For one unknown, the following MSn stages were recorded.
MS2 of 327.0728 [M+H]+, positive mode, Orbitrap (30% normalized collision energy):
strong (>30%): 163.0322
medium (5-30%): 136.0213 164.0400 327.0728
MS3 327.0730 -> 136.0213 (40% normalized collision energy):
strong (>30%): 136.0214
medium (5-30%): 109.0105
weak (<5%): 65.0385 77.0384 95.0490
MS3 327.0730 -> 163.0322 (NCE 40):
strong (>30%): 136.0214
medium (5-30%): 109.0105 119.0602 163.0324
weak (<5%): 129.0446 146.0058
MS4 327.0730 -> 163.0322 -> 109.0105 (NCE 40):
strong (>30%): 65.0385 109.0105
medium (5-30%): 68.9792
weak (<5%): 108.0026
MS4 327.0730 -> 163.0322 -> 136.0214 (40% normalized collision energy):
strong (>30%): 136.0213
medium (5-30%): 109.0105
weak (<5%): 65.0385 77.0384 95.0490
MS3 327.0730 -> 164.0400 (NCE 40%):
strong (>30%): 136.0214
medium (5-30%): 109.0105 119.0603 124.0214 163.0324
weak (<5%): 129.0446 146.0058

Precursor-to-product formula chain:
C16H15N4S2+ -(C9H9N3S)-> C7H6NS+
C16H15N4S2+ -(C8H8N2S)-> C8H7N2S+ -(C2H2N2)-> C6H5S+
C16H15N4S2+ -(C8H8N2S)-> C8H7N2S+ -(CHN)-> C7H6NS+
C16H15N4S2+ -(C8H7N2S)-> C8H8N2S+
- Which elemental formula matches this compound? C16H14N4S2
- SMILES: c1ccc2c(c1)N=C(NNC1=Nc3ccccc3SC1)CS2
